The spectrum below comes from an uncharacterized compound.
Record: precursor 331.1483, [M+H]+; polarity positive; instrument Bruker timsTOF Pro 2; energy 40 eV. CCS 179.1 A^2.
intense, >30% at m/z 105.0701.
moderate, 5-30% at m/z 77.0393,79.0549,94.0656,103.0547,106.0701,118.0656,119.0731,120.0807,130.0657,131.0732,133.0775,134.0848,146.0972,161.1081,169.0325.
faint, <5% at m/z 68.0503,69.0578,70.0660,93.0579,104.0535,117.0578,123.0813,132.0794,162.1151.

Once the [M+H]+ adduct is accounted for, M = 331.1483 - 1.0073 = 330.1410 Da.
Elemental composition C18H22N2O2S (+2.5 ppm, RDBE 9), picked from 60 formulas within 10 ppm.
Subformula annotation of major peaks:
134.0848 C8H10N2+, loss of C10H13O2S
119.0731 C8H9N+, loss of C10H14NO2S
118.0656 C8H8N+, loss of C10H15NO2S
105.0701 C8H9+, loss of C10H14N2O2S
94.0656 C6H8N+, loss of C12H15NO2S
Structural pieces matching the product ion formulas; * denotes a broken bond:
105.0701 *c1ccc(C)c(C)c1
94.0656 *Nc1ccccc1
The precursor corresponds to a C18H22N2O2S species with structure Cc1ccc(S(=O)(=O)N2CCC(Nc3ccccc3)C2)cc1C.
